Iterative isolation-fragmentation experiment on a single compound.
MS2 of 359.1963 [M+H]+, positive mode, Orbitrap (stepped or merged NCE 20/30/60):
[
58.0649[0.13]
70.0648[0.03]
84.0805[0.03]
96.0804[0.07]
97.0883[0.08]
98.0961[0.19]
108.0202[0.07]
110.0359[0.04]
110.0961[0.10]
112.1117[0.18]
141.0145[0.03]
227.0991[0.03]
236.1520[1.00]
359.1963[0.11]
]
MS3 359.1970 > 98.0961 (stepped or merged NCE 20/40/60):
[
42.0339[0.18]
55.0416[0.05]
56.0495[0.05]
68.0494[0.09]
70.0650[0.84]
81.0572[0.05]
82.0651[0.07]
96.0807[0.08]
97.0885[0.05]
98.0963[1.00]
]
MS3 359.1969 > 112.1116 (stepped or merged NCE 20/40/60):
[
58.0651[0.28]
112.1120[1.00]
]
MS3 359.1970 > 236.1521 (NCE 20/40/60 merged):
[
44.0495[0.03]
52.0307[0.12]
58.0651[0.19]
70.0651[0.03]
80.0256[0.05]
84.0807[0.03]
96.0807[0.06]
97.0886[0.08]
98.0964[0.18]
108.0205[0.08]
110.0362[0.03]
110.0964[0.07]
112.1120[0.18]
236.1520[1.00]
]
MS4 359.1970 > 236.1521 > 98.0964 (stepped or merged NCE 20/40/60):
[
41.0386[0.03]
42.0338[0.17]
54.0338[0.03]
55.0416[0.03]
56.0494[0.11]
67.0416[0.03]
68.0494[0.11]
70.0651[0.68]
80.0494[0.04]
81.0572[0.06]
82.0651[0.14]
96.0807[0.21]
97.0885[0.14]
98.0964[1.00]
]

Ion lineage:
C20H27N2O4+ -(C14H15NO4)-> C6H12N+
C20H27N2O4+ -(C13H13NO4)-> C7H14N+
C20H27N2O4+ -(C7H7O2)-> C13H20N2O2+ -(C7H8NO2)-> C6H12N+
Formula	C20H26N2O4
Smiles	COc1ccccc1OCc1ccc(C(=O)NCC2CCCN(C)C2)o1
